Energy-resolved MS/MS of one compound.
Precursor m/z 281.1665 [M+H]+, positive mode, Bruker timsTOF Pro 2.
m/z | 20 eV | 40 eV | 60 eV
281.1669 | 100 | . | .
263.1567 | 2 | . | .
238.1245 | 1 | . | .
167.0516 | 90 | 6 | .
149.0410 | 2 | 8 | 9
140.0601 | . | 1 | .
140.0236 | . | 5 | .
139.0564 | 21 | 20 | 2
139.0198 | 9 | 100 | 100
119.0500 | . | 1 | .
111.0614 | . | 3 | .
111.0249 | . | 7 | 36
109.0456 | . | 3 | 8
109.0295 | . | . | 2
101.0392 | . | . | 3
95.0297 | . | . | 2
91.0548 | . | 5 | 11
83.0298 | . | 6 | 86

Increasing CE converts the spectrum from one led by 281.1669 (C15H22FN2O2+) to one led by 139.0198 (C7H4FO2+).
Fragment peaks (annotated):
167.0516 C9H8FO2+, 139.0564 C8H8FO+, 139.0198 C7H4FO2+, 111.0249 C6H4FO+, 83.0298 C5H4F+
Formula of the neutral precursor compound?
C15H21FN2O2
Putative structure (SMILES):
CCOc1c(F)cccc1C(=O)N1CCC(CNC)C1
